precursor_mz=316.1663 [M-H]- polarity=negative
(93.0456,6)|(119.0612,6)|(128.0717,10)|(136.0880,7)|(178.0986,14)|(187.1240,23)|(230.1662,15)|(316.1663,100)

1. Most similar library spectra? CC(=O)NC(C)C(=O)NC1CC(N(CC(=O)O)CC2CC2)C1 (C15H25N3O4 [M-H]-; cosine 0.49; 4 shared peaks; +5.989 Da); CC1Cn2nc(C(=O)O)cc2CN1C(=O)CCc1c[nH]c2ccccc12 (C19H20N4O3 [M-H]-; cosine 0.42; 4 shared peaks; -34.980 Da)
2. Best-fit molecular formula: C17H23N3O3
3. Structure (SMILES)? c1cc(C(=O)O)nc(N2CCN(C(C)=O)C3(CCCCC3)C2)c1
4. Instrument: Orbitrap ID-X
5. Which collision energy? stepped or merged NCE 20/30/60
